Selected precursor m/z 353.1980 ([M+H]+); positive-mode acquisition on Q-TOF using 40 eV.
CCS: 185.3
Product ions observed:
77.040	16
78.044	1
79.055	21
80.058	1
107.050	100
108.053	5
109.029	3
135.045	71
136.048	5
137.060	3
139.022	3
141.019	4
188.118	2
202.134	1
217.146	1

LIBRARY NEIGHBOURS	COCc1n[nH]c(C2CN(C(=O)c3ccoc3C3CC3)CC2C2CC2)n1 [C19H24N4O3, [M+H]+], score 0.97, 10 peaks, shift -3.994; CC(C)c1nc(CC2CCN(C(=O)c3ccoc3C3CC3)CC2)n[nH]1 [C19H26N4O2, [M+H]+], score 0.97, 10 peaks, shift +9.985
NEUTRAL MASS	352.1899
FORMULA	C20H24N4O2
FRAGMENTS	137.060 C8H9O2+; 135.045 C8H7O2+; 107.050 C7H7O+; 79.055 C6H7+; 77.040 C6H5+
SMILES	C1C(c2nc(C3CC3)n[nH]2)C(C2CC2)CN1C(=O)c1ccoc1C1CC1
